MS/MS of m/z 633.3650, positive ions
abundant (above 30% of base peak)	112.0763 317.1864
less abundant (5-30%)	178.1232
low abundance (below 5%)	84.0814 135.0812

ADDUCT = [2M+H]+
NEUTRAL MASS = 316.1787
FORMULA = C18H24N2O3
FRAGMENTS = 317.1864 C18H25N2O3+, 178.1232 C11H16NO+, 112.0763 C6H10NO+
GROUPS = amide, lactam, methoxy, benzene ring
SMILES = COc1ccc2c(c1)N(C(=O)C1CCCC(=O)N1C)CCCC2
INSTRUMENT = Bruker timsTOF Pro 2
COLLISION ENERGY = 20/40/60 eV combined
CCS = 267.0
